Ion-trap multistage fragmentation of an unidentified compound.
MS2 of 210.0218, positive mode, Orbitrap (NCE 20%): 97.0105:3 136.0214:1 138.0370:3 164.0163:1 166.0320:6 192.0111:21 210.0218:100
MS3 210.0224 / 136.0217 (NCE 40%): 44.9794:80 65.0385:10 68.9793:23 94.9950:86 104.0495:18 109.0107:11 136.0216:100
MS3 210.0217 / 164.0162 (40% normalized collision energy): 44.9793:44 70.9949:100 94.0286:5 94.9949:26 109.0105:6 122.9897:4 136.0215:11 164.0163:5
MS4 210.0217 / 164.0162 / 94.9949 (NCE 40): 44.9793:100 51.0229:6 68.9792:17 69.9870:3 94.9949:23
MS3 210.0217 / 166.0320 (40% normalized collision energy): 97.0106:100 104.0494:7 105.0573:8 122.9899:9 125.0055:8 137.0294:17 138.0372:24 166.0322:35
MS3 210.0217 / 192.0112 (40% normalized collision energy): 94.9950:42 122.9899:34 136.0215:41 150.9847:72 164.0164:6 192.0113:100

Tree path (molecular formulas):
C9H8NO3S+, minus C2H2O3 gives C7H6NS+
C9H8NO3S+, minus CH2O2 gives C8H6NOS+
C9H8NO3S+, minus CO2 gives C8H8NOS+
C9H8NO3S+, minus H2O gives C9H6NO2S+
Q: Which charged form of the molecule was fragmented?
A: [M+H]+
Q: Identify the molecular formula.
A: C9H7NO3S
Q: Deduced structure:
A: Cc1nc(-c2cc(C(=O)O)co2)cs1
